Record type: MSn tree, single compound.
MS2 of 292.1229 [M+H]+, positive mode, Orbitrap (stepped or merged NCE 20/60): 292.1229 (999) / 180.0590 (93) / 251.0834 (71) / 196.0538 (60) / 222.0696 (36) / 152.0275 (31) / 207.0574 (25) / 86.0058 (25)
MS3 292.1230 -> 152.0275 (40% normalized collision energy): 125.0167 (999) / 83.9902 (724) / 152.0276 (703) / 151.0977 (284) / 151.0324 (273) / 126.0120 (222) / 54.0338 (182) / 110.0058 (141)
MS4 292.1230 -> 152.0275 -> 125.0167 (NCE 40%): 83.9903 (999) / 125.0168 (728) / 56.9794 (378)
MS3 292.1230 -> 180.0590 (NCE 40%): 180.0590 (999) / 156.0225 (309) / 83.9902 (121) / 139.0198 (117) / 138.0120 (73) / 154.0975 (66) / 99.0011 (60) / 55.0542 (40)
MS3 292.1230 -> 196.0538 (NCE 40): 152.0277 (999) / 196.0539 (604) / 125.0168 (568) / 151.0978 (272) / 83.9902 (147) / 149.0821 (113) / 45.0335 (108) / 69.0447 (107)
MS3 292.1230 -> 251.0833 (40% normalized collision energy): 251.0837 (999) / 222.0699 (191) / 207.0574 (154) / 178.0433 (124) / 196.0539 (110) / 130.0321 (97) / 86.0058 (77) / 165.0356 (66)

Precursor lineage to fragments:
C13H18N5OS+ -(C3H5)-> C10H13N5OS+
Formula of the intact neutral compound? C13H17N5OS
Give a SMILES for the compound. c1sc(N2CCOCC2)nc1-c1nnc2n1CCCC2
